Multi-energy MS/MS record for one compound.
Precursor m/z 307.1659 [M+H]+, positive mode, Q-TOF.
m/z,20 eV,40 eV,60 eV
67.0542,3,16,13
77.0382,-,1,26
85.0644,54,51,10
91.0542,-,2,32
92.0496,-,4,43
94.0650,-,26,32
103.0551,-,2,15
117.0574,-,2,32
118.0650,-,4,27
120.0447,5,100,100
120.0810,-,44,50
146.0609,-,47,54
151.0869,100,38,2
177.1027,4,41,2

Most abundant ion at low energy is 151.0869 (C8H11N2O+); at high energy it is 120.0447 (C7H6NO+).
1. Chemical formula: C16H22N2O4
2. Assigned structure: C1(COC(C)C(=O)Nc2ccc(C(=O)NC)cc2)CCCO1
